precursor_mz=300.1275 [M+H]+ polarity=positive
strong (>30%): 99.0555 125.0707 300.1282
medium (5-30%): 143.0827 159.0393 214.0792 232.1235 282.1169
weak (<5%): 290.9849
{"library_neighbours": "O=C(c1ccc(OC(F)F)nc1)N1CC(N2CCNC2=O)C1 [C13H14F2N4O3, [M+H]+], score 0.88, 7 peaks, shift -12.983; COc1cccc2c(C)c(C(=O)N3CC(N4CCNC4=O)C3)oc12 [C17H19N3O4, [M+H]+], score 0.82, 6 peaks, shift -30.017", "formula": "C12H15F2N5O2", "precursor_ion": "C12H16F2N5O2+", "fragments": "214.0792 C9H10F2N3O+, 125.0707 C6H9N2O+, 99.0555 C4H7N2O+", "smiles": "Cc1cc(C(=O)N2CC(N3CCNC3=O)C2)nn1C(F)F", "instrument": "Bruker timsTOF Pro 2", "collision_energy": "20 eV", "ccs": "237.9"}
